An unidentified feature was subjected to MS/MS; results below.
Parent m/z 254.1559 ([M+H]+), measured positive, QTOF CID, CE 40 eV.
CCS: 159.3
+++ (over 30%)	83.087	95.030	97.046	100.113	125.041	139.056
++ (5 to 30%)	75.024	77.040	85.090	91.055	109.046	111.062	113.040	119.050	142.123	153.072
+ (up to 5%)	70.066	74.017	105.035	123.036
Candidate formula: C14H20FNO2
Enter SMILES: CC(=O)NC(COc1ccccc1F)C(C)(C)C
Name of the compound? N-[1-(2-fluorophenoxy)-3,3-dimethylbutan-2-yl]acetamide
